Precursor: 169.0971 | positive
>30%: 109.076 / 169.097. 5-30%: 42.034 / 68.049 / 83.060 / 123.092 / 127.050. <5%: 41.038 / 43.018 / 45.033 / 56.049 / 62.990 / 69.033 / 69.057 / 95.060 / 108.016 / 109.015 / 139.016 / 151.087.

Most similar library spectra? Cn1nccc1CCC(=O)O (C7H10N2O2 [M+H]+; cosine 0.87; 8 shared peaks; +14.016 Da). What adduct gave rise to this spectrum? [M+H]+. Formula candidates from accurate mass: C8H12N2O2 (-0.3 ppm). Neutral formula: C8H12N2O2. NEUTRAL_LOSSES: CH2O2 (formic acid (or H2O + CO)) to 123.092, C2H4O2 (acetic acid) to 109.076. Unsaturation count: 4. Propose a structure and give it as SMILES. Cc1n[nH]c(C)c1CCC(=O)O. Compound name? 3-(3,5-dimethyl-1H-pyrazol-4-yl)propanoic acid. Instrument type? Orbitrap ID-X. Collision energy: merged NCE 20/30/60.
